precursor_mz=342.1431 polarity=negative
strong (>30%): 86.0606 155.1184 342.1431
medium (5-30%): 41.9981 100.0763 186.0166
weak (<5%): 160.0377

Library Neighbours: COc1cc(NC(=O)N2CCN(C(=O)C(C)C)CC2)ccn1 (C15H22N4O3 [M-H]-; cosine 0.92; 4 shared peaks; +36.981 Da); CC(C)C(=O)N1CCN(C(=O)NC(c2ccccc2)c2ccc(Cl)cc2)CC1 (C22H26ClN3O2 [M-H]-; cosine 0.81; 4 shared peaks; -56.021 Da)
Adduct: [M-H]-
Candidate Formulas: C14H17N9O2 (-0.4 ppm), C16H20F3N3O2 (-1.1 ppm), C11H26FN5O2S2 (-2.4 ppm), C13H21F4N3O3 (-4.5 ppm); 26 CHNOPSFCl formulas within 5 ppm
Formula: C16H20F3N3O2
Diagnostic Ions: 41.9981 = cyanate
Smiles: CC(C)C(=O)N1CCN(C(=O)Nc2ccccc2C(F)(F)F)CC1
Instrument: Orbitrap ID-X
Collision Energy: merged NCE 20/30/60
